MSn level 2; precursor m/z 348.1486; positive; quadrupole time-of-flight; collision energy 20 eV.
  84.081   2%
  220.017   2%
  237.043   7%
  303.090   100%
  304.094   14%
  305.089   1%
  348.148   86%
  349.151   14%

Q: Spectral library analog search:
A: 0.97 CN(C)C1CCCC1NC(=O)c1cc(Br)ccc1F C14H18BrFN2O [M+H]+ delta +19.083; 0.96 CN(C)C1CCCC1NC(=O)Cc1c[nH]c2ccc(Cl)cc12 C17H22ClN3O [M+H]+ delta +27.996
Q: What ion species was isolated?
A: [M+H]+
Q: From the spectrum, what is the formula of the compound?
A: C18H22ClN3O2
Q: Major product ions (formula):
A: 303.090 C16H16ClN2O2+, 237.043 C11H10ClN2O2+
Q: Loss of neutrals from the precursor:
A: C2H7N (dimethylamine or ethylamine) to 303.090
Q: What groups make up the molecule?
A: amide; tertiary amine; benzene ring; aryl chloride
Q: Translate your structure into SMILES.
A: CN(C)C1CCCC1NC(=O)Cc1coc(-c2ccc(Cl)cc2)n1
Q: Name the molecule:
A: 2-[2-(4-chlorophenyl)-1,3-oxazol-4-yl]-N-[(1R,2R)-2-(dimethylamino)cyclopentyl]acetamide
